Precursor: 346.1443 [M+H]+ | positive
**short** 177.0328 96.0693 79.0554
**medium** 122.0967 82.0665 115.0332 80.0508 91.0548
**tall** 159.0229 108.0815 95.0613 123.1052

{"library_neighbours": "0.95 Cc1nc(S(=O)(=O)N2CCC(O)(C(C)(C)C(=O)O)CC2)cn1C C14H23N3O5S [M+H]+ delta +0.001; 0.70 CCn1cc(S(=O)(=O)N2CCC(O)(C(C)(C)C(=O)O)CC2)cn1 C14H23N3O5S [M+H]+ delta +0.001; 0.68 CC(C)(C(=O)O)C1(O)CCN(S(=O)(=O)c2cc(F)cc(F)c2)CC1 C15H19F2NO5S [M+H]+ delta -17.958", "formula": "C14H23N3O5S", "precursor_ion": "C14H24N3O5S+", "rdbe": "5", "groups": "carboxylic acid; alcohol; sulfonamide; piperidine; imidazole", "smiles": "O=S(=O)(c1cn(CC)cn1)N1CCC(O)(C(C)(C)C(=O)O)CC1", "instrument": "Bruker timsTOF Pro 2", "collision_energy": "60 eV"}
